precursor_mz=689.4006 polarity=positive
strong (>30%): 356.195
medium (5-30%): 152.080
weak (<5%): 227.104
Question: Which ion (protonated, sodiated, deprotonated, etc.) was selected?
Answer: [2M+Na]+
Question: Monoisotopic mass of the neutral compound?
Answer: 333.2052
Question: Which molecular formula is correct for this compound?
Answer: C18H27N3O3
Question: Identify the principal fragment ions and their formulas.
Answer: 356.195 C18H27N3NaO3+; 152.080 C5H11N3NaO+
Question: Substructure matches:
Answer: amide; phenol; urea; benzene ring; pyrrolidine
Question: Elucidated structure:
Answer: CC(C)c1cc(C(=O)NC2CCN(C(N)=O)C2)c(O)c(C(C)C)c1
Question: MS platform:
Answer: Bruker timsTOF Pro 2
Question: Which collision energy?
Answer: 40 eV
Question: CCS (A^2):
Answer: 259.4
